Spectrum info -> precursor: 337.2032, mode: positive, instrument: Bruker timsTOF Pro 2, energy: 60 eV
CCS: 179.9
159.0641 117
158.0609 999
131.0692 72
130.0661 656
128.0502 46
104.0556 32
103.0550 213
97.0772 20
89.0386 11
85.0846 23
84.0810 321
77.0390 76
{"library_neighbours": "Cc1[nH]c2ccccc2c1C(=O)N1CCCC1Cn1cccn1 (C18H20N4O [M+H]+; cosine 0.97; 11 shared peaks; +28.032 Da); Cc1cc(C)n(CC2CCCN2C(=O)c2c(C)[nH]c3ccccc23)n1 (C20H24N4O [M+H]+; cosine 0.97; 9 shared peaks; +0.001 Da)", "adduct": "[M+H]+", "candidate_formulas": "C17H25FN4O2 (-0.7 ppm), C20H24N4O (+2.7 ppm), C19H29ClN2O (-2.7 ppm), C17H30F2O2S (+7.3 ppm), C18H34Cl2O (-8.2 ppm); 25 CHNOPSFCl formulas within 10 ppm", "formula": "C20H24N4O", "fragments": "158.0609 C10H8NO+; 130.0661 C9H8N+; 128.0502 C9H6N+; 84.0810 C5H10N+; 77.0390 C6H5+", "diagnostic_ions": "130.0661 = indolylmethyl (quinolinium); 84.0810 = tetrahydropyridinium (piperidine type); 77.0390 = phenyl", "smiles": "Cc1cc(C)n(C2CCCN(C(=O)c3c(C)[nH]c4ccccc34)C2)n1", "name": "3-[3-(3,5-dimethyl-1H-pyrazol-1-yl)piperidine-1-carbonyl]-2-methyl-1H-indole"}
